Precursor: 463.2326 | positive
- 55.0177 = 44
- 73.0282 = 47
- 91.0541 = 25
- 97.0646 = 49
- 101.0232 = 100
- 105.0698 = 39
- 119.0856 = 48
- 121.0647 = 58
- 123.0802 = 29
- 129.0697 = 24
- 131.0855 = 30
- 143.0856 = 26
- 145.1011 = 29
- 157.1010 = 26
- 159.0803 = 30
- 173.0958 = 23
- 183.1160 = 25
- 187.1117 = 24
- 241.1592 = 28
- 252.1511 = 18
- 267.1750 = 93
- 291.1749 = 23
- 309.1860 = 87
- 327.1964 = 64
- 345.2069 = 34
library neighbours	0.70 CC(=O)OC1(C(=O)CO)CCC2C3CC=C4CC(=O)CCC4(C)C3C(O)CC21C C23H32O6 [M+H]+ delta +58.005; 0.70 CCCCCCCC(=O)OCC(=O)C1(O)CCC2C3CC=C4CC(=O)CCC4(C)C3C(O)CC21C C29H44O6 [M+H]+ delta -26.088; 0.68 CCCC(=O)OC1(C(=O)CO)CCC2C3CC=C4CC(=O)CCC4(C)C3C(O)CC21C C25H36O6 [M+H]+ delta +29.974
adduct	[M+H]+
candidate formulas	C25H34O8 (-0.1 ppm), C19H41ClFN2O3PS (+1.1 ppm), C22H40ClN2O2PS (+3.6 ppm); 83 CHNOPSFCl formulas within 5 ppm
formula	C25H34O8
fragments	309.1860 C21H25O2+, 267.1750 C19H23O+, 101.0232 C4H5O3+
class	Pregnane steroids
name	hydrocortisone hemisuccinate
smiles	CC12CCC(=O)C=C1CCC1C2C(O)CC2(C)C1CCC2(O)C(=O)COC(=O)CCC(=O)O
instrument	Orbitrap ID-X, MSn scans merged into one pseudo-MS2
collision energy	NCE 20/30/40/60 merged
